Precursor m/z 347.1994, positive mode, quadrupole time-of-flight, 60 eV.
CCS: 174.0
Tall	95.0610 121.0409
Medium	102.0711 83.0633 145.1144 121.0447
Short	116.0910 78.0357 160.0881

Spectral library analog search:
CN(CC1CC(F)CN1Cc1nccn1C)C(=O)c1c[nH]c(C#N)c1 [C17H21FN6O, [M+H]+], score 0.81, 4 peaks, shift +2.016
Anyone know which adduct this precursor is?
[M+H]+
Neutral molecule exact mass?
346.1917
Which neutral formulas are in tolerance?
C19H27ClN4 (-0.9 ppm), C17H23FN6O (+1.1 ppm), C16H27FN2O5 (+5.0 ppm), C14H29F3N2O2S (+5.6 ppm), C11H28ClFN6O3 (+7.4 ppm); 37 CHNOPSFCl formulas within 10 ppm
Formula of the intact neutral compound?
C17H23FN6O
Major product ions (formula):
145.1144 C7H14FN2+; 121.0409 C6H5N2O+; 102.0711 C5H9FN+
What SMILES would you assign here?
CN(CC1CC(F)CN1Cc1nccn1C)C(=O)Nc1cccnc1
